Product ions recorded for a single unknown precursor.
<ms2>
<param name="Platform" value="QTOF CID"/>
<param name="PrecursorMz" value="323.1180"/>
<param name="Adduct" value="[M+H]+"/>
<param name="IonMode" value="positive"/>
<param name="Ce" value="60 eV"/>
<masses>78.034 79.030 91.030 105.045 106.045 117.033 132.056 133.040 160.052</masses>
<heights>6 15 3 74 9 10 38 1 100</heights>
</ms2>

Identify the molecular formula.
C14H18N4O3S
Identify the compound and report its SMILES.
Cc1nn2cccnc2c1C(=O)NCC1(S(C)(=O)=O)CCC1
